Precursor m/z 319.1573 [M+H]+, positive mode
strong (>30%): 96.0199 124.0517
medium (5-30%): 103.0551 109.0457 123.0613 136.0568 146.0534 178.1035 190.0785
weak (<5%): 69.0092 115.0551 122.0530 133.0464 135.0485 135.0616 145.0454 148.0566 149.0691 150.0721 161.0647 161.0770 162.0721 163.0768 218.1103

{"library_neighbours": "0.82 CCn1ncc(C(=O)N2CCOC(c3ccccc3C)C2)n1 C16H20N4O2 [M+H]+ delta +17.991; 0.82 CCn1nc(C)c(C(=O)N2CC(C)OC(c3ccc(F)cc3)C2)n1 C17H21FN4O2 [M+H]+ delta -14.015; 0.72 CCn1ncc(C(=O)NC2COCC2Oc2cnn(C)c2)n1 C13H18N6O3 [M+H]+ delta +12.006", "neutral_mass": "318.1492", "candidate_formulas": "C15H26O5S (-0.2 ppm), C17H23N2O2P (+1.0 ppm), C16H19FN4O2 (+2.6 ppm), C10H21F3N4O4 (-4.6 ppm), C17H28Cl2O (-5.3 ppm); 36 CHNOPSFCl formulas within 10 ppm", "formula": "C16H19FN4O2", "precursor_ion": "C16H20FN4O2+", "fragments": "146.0534 C10H7F+, 123.0613 C8H8F+, 109.0457 C7H6F+", "smiles": "CCn1ncc(C(=O)N2CC(C)OC(c3ccc(F)cc3)C2)n1", "instrument": "Bruker timsTOF Pro 2", "collision_energy": "40 eV", "ccs": "176.8"}
